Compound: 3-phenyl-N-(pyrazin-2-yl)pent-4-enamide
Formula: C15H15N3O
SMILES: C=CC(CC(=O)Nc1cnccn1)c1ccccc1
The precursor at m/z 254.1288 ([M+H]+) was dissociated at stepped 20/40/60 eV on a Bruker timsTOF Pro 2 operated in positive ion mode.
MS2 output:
pk 69.0448 7 | pk 79.0291 8 [C4H3N2+] | pk 91.0544 19 [C7H7+] | pk 96.0559 100 [C4H6N3+] | pk 115.0546 23 [C9H7+] | pk 117.0704 28 [C9H9+] | pk 122.0355 8 [C5H4N3O+] | pk 131.0861 5 [C10H11+] | pk 159.0814 12 [C11H11O+] | pk 254.1294 21 [C15H16N3O+]
